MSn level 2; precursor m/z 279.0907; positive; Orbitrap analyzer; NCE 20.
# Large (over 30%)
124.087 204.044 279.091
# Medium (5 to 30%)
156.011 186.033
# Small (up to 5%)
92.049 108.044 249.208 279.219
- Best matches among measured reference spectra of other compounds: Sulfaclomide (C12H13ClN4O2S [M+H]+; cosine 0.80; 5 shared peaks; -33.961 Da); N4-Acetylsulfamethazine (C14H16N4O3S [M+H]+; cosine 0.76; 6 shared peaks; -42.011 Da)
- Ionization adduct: [M+H]+
- Theoretical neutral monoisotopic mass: 278.0837
- Candidate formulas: C11H16ClFN2O3 (+0.3 ppm), C12H14N4O2S (-1.2 ppm), C7H15ClN8S (+1.9 ppm); 19 CHNOPSFCl formulas within 5 ppm
- Formula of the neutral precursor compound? C12H14N4O2S
- Main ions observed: 186.033 C6H8N3O2S+, 156.011 C6H6NO2S+, 124.087 C6H10N3+
- Molecule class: Benzenesulfonamides
- Structure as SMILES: Cc1cc(NS(=O)(=O)c2ccc(N)cc2)nc(C)n1
- Library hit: Sulfisomidine
